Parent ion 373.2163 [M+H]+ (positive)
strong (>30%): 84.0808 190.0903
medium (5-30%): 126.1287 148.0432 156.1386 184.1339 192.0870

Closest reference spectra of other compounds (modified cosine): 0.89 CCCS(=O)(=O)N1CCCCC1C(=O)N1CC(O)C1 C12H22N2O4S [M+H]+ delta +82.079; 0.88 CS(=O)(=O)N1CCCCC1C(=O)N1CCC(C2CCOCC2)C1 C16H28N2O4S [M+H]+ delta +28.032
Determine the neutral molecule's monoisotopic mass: 372.2083
Suggest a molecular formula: C18H32N2O4S
Neutral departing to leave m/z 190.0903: C10H17NO2
List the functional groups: amide; sulfonamide; piperidine
What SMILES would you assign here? CCCS(=O)(=O)N1CCCCC1C(=O)N1CCCC2(CCOCC2)C1
Compound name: 2-[1-(propane-1-sulfonyl)piperidine-2-carbonyl]-9-oxa-2-azaspiro[5.5]undecane
Instrument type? Bruker timsTOF Pro 2
CE: 40 eV
Collision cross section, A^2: 186.0
